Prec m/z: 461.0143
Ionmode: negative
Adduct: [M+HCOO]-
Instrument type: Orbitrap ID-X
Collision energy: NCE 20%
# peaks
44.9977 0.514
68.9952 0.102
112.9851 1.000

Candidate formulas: C10H14ClF4N2O7P (-0.6 ppm), C17H15Cl2FN2O3S (-0.8 ppm), C10H15Cl2N6O6P (-1.6 ppm), C18H16Cl2FO4P (+3.3 ppm); 155 CHNOPSFCl formulas within 5 ppm
Elemental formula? C17H15Cl2FN2O3S
Give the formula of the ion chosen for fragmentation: C18H16Cl2FN2O5S-
Compound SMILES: c1c(F)cccc1C(=O)N1CCN(S(=O)(=O)c2ccc(Cl)c(Cl)c2)CC1
